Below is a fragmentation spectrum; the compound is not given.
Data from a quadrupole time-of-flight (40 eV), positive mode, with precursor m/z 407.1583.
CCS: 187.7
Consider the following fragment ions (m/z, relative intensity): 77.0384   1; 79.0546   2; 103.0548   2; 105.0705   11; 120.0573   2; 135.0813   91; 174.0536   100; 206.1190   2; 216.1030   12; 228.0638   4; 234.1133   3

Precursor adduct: [M+H]+. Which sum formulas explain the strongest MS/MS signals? 228.0638 C11H9F3NO+, 174.0536 C8H7F3N+. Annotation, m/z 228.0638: C11H9F3NO+. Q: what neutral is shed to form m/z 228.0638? C10H13NO2. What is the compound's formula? C21H21F3N2O3. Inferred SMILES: COc1ccc(CCNC(=O)C2CC(=O)N(c3cccc(C(F)(F)F)c3)C2)cc1.
